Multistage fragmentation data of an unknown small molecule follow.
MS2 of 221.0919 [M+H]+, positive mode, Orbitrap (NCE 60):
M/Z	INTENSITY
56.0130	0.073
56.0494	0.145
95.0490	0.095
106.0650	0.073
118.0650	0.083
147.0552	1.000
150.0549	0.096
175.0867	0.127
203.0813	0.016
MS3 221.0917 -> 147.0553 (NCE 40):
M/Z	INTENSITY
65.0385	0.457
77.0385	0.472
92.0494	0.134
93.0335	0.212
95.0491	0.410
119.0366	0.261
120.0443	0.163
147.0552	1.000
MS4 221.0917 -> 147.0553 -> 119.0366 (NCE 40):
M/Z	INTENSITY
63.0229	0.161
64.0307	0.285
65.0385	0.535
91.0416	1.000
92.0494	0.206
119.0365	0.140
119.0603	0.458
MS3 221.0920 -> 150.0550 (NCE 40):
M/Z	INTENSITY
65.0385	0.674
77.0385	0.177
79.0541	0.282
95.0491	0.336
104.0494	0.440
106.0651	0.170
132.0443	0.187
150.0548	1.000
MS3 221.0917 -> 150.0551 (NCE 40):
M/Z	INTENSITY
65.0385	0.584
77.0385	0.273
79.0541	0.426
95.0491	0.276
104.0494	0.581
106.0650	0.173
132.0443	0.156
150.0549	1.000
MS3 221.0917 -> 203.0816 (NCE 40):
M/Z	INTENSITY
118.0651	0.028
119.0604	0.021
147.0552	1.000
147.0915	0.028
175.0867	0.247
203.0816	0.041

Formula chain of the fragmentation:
C11H13N2O3+ -(C3H6O2)-> C8H7N2O+ -(CH2N)-> C7H5NO+
C11H13N2O3+ -(C3H5NO)-> C8H8NO2+
C11H13N2O3+ -(C3H5NO)-> C8H8NO2+
C11H13N2O3+ -(H2O)-> C11H11N2O2+
Give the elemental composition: C11H12N2O3. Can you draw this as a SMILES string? O=C(O)c1cccc(N2CCCNC2=O)c1.
